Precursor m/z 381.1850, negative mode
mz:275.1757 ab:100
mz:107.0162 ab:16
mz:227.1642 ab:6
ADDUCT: [M-H]-
FORMULA: C19H30N2O4S
PRECURSOR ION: C19H29N2O4S-
FRAGMENTS: 275.1757 C16H23N2O2-, 107.0162 C3H7O2S-
SMILES: CCCS(=O)(=O)N1CCCC1C(=O)NCC(C)(C)c1ccc(OC)cc1
INSTRUMENT: Bruker timsTOF Pro 2
COLLISION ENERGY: 20/40 eV combined
CCS: 192.9
